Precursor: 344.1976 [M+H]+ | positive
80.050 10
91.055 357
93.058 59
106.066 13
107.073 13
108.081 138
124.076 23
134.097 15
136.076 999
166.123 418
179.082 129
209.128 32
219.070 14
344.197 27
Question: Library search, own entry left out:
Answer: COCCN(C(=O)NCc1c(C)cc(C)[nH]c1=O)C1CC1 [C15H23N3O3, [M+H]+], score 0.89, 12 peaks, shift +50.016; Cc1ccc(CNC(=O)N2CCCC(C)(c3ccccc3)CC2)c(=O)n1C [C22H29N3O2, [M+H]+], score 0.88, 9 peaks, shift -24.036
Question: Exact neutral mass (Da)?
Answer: 343.1896
Question: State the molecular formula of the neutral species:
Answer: C19H25N3O3
Question: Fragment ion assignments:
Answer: 209.128 C11H17N2O2+; 179.082 C9H11N2O2+; 166.123 C10H16NO+; 136.076 C8H10NO+; 108.081 C7H10N+; 93.058 C6H7N+; 91.055 C7H7+
Question: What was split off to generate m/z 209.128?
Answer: C8H9NO
Question: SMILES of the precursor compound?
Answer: COCCN(Cc1ccccc1)C(=O)NCc1c(C)cc(C)[nH]c1=O
Question: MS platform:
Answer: Bruker timsTOF Pro 2
Question: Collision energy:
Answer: 20/40/60 eV combined
Question: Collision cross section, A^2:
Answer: 182.2
